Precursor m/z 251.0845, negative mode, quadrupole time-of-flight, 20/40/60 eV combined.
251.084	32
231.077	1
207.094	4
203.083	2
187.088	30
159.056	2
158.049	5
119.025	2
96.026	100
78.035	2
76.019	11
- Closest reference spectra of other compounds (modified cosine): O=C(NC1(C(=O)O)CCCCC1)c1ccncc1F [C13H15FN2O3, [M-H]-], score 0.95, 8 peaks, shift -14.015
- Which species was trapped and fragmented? [M-H]-
- Formula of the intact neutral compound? C12H13FN2O3
- Top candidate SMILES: O=C(NC1(C(=O)O)CCCC1)c1ccncc1F
